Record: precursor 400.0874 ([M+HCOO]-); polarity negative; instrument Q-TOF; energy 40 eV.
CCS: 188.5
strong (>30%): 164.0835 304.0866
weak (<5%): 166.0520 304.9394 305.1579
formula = C16H16ClF2N3O2
precursor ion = C17H17ClF2N3O4-
fragments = 164.0835 C8H10N3O-
smiles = O=C(NCc1cc(Cl)ccc1OC(F)F)c1cnn2c1CCCC2
